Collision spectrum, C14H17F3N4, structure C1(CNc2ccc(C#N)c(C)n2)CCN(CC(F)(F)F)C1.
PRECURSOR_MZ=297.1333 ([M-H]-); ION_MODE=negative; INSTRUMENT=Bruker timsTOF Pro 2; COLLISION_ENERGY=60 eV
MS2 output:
68.9963 (6), 84.0250 (3), 91.0302 (56), 92.0513 (3), 104.0389 (2), 116.0251 (28), 117.0446 (3), 130.0412 (5), 132.0568 (100), 145.0768 (8), 146.0706 (2), 157.0775 (2), 172.0888 (6), 184.0892 (2)
